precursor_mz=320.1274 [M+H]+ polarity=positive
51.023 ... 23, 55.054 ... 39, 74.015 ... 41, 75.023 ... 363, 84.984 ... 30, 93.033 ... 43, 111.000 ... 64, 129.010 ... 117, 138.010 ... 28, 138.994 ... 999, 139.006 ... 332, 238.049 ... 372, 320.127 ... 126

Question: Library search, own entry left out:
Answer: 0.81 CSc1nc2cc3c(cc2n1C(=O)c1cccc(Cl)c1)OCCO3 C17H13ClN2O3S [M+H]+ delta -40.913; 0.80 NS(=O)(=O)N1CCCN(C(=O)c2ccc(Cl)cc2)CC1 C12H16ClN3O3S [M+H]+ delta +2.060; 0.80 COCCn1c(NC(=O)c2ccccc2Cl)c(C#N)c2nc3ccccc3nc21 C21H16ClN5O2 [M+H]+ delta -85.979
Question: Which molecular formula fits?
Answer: C15H18ClN5O
Question: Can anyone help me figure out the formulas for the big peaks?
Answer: 238.049 C9H9ClN5O+; 138.994 C7H4ClO+; 111.000 C6H4Cl+; 75.023 C6H3+; 74.015 C6H2+; 55.054 C4H7+
Question: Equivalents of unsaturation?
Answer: 9
Question: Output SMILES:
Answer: Clc1ccccc1C(=O)NCc1nnnn1C1CCCCC1
Question: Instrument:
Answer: Orbitrap ID-X, MSn scans merged into one pseudo-MS2
Question: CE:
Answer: NCE 15/20/30/40/60 merged
